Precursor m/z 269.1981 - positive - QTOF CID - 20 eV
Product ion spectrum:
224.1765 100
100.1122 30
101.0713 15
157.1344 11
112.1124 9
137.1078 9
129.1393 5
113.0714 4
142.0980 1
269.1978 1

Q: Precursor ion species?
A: [M+H]+
Q: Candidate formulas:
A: C10H25FN4O3 (-0.9 ppm), C13H24N4O2 (+3.3 ppm), C8H25ClN8 (+6.5 ppm)
Q: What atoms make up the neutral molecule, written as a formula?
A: C13H24N4O2
Q: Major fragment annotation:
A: 224.1765 C12H22N3O+, 157.1344 C8H17N2O+, 112.1124 C7H14N+, 101.0713 C4H9N2O+, 100.1122 C6H14N+
Q: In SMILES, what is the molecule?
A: CC(C)CC(C)(NCc1nnc(C(C)C)o1)C(N)=O
Q: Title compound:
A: 2,4-dimethyl-2-({[5-(propan-2-yl)-1,3,4-oxadiazol-2-yl]methyl}amino)pentanamide
